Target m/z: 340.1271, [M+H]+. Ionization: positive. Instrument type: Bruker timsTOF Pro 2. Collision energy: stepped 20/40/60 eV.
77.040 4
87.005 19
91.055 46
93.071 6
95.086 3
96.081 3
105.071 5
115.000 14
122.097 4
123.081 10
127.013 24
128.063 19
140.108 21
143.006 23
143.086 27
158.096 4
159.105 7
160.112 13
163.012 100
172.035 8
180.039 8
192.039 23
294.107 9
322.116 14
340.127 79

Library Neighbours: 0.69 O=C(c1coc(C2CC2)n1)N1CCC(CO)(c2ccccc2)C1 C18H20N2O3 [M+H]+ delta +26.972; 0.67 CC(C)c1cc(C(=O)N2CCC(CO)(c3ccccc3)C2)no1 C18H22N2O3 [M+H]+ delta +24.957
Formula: C16H16F3N3O2
Groups: amide; alcohol; benzene ring; pyrrolidine; pyrazole; trifluoromethyl
Smiles: O=C(c1cc(C(F)(F)F)n[nH]1)N1CCC(CO)(c2ccccc2)C1
Name: {3-phenyl-1-[3-(trifluoromethyl)-1H-pyrazole-5-carbonyl]pyrrolidin-3-yl}methanol
